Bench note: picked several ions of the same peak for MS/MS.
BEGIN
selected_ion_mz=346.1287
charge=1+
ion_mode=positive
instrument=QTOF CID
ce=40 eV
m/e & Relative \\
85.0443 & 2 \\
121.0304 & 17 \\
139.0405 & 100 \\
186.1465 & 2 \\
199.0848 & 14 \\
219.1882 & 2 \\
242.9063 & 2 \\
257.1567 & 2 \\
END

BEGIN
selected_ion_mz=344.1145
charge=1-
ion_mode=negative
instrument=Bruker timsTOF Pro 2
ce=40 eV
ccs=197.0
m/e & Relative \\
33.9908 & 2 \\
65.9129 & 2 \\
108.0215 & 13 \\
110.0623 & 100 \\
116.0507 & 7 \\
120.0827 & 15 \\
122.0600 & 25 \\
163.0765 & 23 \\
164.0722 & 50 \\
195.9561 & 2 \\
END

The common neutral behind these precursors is 345.1214 from 346.1287 as [M+H]+, 345.1218 from 344.1145 as [M-H]-.
FORMULA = C18H19NO6
FRAGMENTS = from the [M+H]+ precursor, 199.0848 C9H13NO4+, 139.0405 C7H7O3+
SMILES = N(Cc1cc(C(=O)O)c(C)o1)C(=O)C1COc2cc(OC)ccc2C1
